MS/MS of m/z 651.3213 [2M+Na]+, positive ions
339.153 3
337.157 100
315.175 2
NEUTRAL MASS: 314.1664
FORMULA: C15H26N2O3S
INSTRUMENT: Bruker timsTOF Pro 2
COLLISION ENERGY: stepped 20/40/60 eV
CCS: 254.7
